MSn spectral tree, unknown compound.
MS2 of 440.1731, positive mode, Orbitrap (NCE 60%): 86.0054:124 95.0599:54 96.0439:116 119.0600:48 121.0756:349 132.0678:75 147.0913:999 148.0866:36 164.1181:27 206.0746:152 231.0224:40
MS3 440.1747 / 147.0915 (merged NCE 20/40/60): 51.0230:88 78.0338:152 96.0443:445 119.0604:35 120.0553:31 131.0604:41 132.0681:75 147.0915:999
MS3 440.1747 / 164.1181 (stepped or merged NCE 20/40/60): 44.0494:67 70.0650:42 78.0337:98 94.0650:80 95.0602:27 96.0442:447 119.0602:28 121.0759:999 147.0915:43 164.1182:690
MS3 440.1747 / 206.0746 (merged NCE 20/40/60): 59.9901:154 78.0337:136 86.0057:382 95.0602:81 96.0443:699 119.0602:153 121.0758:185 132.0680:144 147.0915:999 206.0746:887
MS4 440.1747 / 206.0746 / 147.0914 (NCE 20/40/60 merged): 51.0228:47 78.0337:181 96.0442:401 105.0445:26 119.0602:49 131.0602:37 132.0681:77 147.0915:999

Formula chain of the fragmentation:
C22H26N5O3S+, minus C13H15N3O3S gives C9H11N2+
C22H26N5O3S+, minus C13H12N2O3S gives C9H14N3+
C22H26N5O3S+, minus C12H14N2O3 gives C10H12N3S+, minus CHNS gives C9H11N2+
ADDUCT	[M+H]+
FORMULA	C22H25N5O3S
SMILES	c1cc(OC)cc2c(NC(=S)N3CCN(c4ccccn4)CC3)c(C(=O)OCC)[nH]c12
NAME	ETHYL 5-METHOXY-3-{[4-(PYRIDIN-2-YL)PIPERAZINE-1-CARBOTHIOYL]AMINO}-1H-INDOLE-2-CARBOXYLATE
